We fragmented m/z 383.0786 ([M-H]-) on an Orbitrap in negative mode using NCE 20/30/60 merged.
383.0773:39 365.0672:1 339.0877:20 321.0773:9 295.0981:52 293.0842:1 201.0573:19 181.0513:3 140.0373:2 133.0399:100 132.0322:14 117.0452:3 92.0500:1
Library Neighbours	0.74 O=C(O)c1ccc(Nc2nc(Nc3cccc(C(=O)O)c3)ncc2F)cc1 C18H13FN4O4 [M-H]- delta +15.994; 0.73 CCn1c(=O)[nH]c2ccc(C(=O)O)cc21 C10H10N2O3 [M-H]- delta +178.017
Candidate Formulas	C14H18F2O10 (-2.4 ppm), C18H13FN4O5 (-2.9 ppm), C15H20Cl2F6 (+3.3 ppm); 94 CHNOPSFCl formulas within 5 ppm
Formula	C18H13FN4O5
Fragments	339.0877 C17H12FN4O3-; 321.0773 C17H10FN4O2-; 295.0981 C16H12FN4O-
Rdbe	14
Smiles	O=C(O)c1ccc(Nc2nc(Nc3ccc(O)c(C(=O)O)c3)ncc2F)cc1
